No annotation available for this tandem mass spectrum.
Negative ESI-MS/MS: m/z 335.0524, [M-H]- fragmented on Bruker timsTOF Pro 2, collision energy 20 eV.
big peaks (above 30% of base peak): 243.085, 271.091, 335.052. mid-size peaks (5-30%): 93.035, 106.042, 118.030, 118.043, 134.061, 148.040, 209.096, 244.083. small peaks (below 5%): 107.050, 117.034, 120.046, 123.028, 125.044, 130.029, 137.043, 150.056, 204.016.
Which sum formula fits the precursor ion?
C15H15N2O3S2-
Precursor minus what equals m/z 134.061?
C7H7NO2S2
Which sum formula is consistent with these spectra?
C15H16N2O3S2
Give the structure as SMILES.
CCc1ccsc1CNS(=O)(=O)Cc1noc2ccccc12
Give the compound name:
1-(1,2-benzoxazol-3-yl)-N-[(3-ethylthiophen-2-yl)methyl]methanesulfonamide
